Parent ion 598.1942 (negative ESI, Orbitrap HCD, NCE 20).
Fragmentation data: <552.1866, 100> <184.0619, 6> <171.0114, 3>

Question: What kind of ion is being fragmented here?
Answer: [M+HCOO]-
Question: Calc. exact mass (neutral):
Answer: 553.1962
Question: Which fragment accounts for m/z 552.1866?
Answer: C26H22F4N9O-
Question: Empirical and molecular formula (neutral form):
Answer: C26H23F4N9O
Question: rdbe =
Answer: 18
Question: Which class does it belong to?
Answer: Pyridinecarboxylic acids and derivatives
Question: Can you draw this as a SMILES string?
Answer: N#CCC1(n2cc(-c3ncnc4[nH]ccc34)cn2)CN(C2CCN(C(=O)c3ccnc(C(F)(F)F)c3F)CC2)C1
Question: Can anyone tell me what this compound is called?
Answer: Itacitinib
